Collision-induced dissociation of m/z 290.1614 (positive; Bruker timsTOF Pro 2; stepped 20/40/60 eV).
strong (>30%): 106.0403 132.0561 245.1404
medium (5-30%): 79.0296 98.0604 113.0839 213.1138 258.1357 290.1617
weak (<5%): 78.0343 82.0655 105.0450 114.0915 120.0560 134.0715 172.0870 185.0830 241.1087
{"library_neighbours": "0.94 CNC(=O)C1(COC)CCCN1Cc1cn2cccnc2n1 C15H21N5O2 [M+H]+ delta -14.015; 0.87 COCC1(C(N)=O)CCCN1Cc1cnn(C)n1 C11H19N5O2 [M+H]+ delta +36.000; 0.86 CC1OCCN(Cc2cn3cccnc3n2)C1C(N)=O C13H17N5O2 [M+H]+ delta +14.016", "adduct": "[M+H]+", "neutral_mass": "289.1539", "formula": "C14H19N5O2", "fragments": "258.1357 C13H16N5O+, 245.1404 C13H17N4O+, 213.1138 C12H13N4+, 132.0561 C7H6N3+, 98.0604 C5H8NO+", "neutral_losses": "CH4O (methanol) to 258.1357; CH3NO (formamide (or NH3 + CO)) to 245.1404", "smiles": "COCC1(C(N)=O)CCCN1Cc1cn2cccnc2n1"}
